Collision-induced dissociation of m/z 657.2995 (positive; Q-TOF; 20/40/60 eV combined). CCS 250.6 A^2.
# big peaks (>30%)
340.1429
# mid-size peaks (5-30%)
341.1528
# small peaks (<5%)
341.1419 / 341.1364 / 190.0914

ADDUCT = [2M+Na]+
FORMULA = C17H20FN3O2
PRECURSOR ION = C34H40F2N6NaO4+
FRAGMENTS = 340.1429 C17H20FN3NaO2+
